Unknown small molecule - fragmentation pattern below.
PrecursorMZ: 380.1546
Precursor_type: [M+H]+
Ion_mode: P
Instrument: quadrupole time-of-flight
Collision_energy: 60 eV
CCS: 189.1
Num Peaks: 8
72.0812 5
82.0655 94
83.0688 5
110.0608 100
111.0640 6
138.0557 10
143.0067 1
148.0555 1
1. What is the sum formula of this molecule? C19H23ClFN3O2
2. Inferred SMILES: CCc1nc(C)c(C(=O)NCC(c2c(F)cccc2Cl)N2CCCC2)o1
